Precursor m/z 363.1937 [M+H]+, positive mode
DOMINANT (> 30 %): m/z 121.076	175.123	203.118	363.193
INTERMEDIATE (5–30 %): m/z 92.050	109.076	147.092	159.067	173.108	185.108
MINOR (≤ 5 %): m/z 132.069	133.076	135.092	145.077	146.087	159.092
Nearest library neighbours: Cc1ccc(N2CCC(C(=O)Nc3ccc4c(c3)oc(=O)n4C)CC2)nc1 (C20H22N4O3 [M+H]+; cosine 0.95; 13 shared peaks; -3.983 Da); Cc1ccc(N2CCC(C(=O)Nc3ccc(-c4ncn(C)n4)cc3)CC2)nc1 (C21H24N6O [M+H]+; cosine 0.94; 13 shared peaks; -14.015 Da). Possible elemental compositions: C17H31FN2OS2 (+0.7 ppm), C20H22N6O (+2.5 ppm), C18H32Cl2N2O (-7.6 ppm), C12H29F2N4O4P (-8.4 ppm); 55 CHNOPSFCl formulas within 10 ppm. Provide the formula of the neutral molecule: C20H22N6O. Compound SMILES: Cc1ccc(N2CCC(C(=O)Nc3ccc(-n4nccn4)cc3)CC2)nc1. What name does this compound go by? 1-(5-methylpyridin-2-yl)-N-[4-(2H-1,2,3-triazol-2-yl)phenyl]piperidine-4-carboxamide. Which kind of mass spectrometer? Bruker timsTOF Pro 2. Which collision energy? 20/40/60 eV combined. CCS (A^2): 193.0.
